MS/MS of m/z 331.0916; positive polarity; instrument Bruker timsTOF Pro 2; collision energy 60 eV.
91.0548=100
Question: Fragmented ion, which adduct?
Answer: [M+H]+
Question: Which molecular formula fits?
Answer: C17H15FN2O2S
Question: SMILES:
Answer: Cc1ccc(-c2noc(CS(=O)Cc3ccccc3)n2)cc1F
